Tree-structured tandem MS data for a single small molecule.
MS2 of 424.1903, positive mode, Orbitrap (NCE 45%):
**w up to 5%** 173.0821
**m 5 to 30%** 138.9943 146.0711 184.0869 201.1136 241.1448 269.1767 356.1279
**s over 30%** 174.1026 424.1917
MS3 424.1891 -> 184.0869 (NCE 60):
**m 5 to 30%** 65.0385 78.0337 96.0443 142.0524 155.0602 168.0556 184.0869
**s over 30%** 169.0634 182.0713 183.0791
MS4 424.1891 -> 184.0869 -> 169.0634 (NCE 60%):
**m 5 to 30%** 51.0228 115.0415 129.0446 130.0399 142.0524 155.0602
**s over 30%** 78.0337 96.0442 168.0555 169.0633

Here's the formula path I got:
C23H27ClN5O+ -(C12H17ClN2O)-> C11H10N3+ -(CH3)-> C10H7N3+
{"adduct": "[M+H]+", "formula": "C23H26ClN5O", "smiles": "O=C(c1ccccc1Cl)N1CCC2(CC1)Nc1cccnc1N=C2NC1CCCC1", "name": "1-(2-CHLOROBENZOYL)-N-CYCLOPENTYL-1'H-SPIRO[PIPERIDINE-4,2'-PYRIDO[2,3-B]PYRAZIN]-3'-AMINE"}
